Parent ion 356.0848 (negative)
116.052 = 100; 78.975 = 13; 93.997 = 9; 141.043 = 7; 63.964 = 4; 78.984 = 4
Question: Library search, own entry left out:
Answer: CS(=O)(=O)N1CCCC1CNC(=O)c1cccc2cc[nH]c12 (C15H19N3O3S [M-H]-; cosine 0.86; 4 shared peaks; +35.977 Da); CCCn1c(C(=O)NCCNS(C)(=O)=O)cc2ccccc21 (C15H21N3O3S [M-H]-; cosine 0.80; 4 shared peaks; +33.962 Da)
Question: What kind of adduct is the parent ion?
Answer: [M+Cl]-
Question: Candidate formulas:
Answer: C23H15NO (+0.1 ppm), C10H22F2NO6P (+0.4 ppm), C15H19N3O3S (+2.1 ppm), C11H18F2N5O2P (-3.8 ppm); 52 CHNOPSFCl formulas within 10 ppm
Question: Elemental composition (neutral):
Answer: C15H19N3O3S
Question: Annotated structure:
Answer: CS(=O)(=O)N1CCCC(NC(=O)c2cc3ccccc3[nH]2)C1
Question: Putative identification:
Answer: N-(1-methanesulfonylpiperidin-3-yl)-1H-indole-2-carboxamide
Question: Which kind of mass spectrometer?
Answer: Bruker timsTOF Pro 2
Question: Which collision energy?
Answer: 60 eV
Question: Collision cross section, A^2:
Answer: 181.2
